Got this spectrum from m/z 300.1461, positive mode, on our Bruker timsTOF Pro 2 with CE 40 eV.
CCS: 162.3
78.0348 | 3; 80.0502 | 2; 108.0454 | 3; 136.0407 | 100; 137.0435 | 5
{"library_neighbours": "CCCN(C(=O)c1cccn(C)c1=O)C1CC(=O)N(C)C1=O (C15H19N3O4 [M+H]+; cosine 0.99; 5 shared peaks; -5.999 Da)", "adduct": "[M+H]+", "formula": "C15H17N5O2", "fragments": "136.0407 C7H6NO2+", "smiles": "Cn1cccc(C(=O)N2CCN(c3ncccn3)CC2)c1=O"}
